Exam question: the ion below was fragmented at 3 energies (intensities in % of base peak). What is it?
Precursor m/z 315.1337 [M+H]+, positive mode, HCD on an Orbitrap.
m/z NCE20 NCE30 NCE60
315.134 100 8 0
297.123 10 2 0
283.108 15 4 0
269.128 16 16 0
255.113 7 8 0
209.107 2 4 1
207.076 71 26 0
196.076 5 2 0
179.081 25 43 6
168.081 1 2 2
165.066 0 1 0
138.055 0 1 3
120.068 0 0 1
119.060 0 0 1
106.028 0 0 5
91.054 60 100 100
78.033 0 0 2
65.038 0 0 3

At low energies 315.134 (C17H19N2O4+) dominates the spectrum; 91.054 (C7H7+) does so at high energies.
Fragments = 297.123 C17H17N2O3+, 283.108 C16H15N2O3+, 269.128 C16H17N2O2+, 207.076 C10H11N2O3+, 179.081 C9H11N2O2+, 91.054 C7H7+
Formula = C17H18N2O4
Smiles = COC(=O)C(=Cc1cnc(C)n1Cc1ccccc1)CC(=O)O
